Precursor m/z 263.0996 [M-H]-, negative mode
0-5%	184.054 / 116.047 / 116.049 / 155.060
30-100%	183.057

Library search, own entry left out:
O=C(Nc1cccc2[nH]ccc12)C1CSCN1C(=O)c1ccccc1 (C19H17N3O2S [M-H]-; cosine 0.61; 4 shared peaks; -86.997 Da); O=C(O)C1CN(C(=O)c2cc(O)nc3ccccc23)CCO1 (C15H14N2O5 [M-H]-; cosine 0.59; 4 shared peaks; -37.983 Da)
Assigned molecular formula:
C14H14F2N2O
Output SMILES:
O=C(c1cc2ccccc2[nH]1)N(CC(F)F)C1CC1
MS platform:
Bruker timsTOF Pro 2
Collision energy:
20/40/60 eV combined
Collision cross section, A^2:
156.9
